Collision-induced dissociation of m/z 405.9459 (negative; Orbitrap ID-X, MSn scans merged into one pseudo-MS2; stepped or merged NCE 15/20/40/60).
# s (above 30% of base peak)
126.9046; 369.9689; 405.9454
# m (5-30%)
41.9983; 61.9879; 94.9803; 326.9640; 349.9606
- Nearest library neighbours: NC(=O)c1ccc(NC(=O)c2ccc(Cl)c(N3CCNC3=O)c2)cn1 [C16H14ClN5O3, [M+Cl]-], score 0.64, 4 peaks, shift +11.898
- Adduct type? [M+Cl]-
- Formula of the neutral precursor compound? C9H11FIN3O4
- Can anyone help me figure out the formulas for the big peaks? 369.9689 C9H10FIN3O4-; 326.9640 C8H9FIN2O3-; 126.9046 I-; 41.9983 CNO-
- Structure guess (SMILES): Nc1nc(=O)n(C2OC(CO)C(O)C2F)cc1I
- Compound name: Fiacitabine
